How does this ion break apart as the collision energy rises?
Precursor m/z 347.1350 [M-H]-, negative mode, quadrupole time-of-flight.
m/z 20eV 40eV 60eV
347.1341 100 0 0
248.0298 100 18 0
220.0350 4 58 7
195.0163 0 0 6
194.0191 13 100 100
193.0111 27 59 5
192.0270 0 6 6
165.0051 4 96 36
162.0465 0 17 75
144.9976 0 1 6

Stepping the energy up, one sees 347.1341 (C17H20FN4OS-) lose its lead to 194.0191 (C8H5FN3S-).
FRAGMENTS: 248.0298 C11H7FN3OS-, 220.0350 C10H7FN3S-, 194.0191 C8H5FN3S-, 162.0465 C8H5FN3-
FORMULA: C17H21FN4OS
NAME: 2-{[3-(2-fluorophenyl)-1H-1,2,4-triazol-5-yl]sulfanyl}-1-(4-methylpiperidin-1-yl)propan-1-one
SMILES: CC1CCN(C(=O)C(C)Sc2nc(-c3ccccc3F)n[nH]2)CC1
